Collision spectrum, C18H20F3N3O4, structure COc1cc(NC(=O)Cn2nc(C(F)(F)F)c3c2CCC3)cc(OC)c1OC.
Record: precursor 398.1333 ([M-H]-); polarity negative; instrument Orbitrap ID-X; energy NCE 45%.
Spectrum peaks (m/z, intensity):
68.9951:11[CF3-] 149.0512:10[C8H6FN2-] 152.0343:10 163.9979:8 169.0575:9[C8H7F2N2-] 175.0481:17[C7H6F3N2-] 179.0216:53 194.0449:79[C9H8NO4-] 243.0480:7 368.0861:100[C16H13F3N3O4-] 383.1085:9[C17H16F3N3O4-]
